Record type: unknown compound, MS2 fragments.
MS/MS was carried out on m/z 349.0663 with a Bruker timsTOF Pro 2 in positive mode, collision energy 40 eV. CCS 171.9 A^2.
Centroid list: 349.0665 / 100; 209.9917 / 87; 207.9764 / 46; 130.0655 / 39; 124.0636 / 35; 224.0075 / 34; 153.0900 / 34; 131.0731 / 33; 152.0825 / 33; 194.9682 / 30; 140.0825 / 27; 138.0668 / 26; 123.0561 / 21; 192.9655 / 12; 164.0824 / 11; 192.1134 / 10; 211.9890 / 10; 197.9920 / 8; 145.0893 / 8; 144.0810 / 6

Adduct [M+H]+ -> M = 349.0663 - 1.0073 = 348.0590 Da
Elemental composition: C15H17BrN4O, +1.3 ppm, RDBE 9.
Fragment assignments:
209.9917 C9H9BrN+, loss of C6H9N3O
207.9764 C9H7BrN+, loss of C6H11N3O
153.0900 C7H11N3O+, loss of C8H7BrN
130.0655 C9H8N+, loss of C6H10BrN3O
124.0636 C6H8N2O+, loss of C9H10BrN2
Cleavage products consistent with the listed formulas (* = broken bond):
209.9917 *CCCC(*)c1cncc(Br)c1
207.9764 *CCCC(*)c1cncc(Br)c1
153.0900 *CN(*)c1cc(C)nc(OC)n1
124.0636 *c1cc(C)nc(OC)n1
Output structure COc1nc(C)cc(N2CCCC2c2cncc(Br)c2)n1, formula C15H17BrN4O.
